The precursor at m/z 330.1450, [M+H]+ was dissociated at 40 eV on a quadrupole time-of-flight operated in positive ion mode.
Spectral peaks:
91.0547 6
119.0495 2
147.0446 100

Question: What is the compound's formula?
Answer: C17H19N3O4
Question: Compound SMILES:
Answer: COC1CC(c2nnc(C)o2)N(C(=O)c2cccc3c2OCC3)C1
